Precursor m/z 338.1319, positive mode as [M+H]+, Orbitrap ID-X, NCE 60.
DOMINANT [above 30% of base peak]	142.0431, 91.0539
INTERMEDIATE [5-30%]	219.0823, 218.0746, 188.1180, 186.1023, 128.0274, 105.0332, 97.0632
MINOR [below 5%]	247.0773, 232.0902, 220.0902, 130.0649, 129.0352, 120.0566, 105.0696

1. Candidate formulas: C19H19N3OS (-0.8 ppm), C17H21FNO3P (+0.9 ppm), C21H20ClNO (+3.8 ppm); 29 CHNOPSFCl formulas within 5 ppm
2. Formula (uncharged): C19H19N3OS
3. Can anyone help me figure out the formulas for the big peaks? 218.0746 C11H12N3S+, 186.1023 C11H12N3+, 142.0431 C5H8N3S+, 97.0632 C4H7N3+, 91.0539 C7H7+
4. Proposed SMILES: Cn1c(CCc2ccccc2)nnc1SCC(=O)c1ccccc1
